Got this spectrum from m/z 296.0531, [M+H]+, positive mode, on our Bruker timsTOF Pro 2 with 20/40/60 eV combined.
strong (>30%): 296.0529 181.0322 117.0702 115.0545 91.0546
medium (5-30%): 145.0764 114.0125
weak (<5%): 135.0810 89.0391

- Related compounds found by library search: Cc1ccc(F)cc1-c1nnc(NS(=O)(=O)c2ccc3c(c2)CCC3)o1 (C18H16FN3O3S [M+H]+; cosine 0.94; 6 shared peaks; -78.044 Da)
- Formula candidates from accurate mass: C20H9NS (+0.9 ppm), C7H8F3N7OS (-1.7 ppm), C12H13N3O2S2 (+3.1 ppm), C9H9ClF3N5O (+3.6 ppm), C8H10F5NO5 (-7.1 ppm); 57 CHNOPSFCl formulas within 10 ppm
- What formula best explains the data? C12H13N3O2S2
- Product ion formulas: 117.0702 C9H9+; 115.0545 C9H7+; 91.0546 C7H7+
- Chemical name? N-methyl-N-(1,3,4-thiadiazol-2-yl)-2,3-dihydro-1H-indene-5-sulfonamide
- Putative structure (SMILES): CN(c1nncs1)S(=O)(=O)c1ccc2c(c1)CCC2
